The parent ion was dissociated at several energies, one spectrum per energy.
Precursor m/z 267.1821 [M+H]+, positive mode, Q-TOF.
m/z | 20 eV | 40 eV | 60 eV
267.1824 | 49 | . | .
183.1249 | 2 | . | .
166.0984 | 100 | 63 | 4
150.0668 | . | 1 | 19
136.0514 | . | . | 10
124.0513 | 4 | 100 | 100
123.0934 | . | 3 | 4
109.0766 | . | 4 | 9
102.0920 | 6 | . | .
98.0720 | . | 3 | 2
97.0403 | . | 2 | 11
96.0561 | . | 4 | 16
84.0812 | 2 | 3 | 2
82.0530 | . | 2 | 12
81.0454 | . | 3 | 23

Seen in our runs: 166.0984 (C8H12N3O+) tops the low-energy scan, 124.0513 (C5H6N3O+) tops the high-energy scan.
{"fragments": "166.0984 C8H12N3O+, 150.0668 C7H8N3O+, 124.0513 C5H6N3O+, 97.0403 C4H5N2O+, 96.0561 C4H6N3+, 82.0530 C4H6N2+, 81.0454 C4H5N2+", "formula": "C13H22N4O2", "smiles": "CC(C)c1nn(C)cc1NC(=O)NC1(CO)CCC1", "name": "3-[1-(hydroxymethyl)cyclobutyl]-1-[1-methyl-3-(propan-2-yl)-1H-pyrazol-4-yl]urea"}
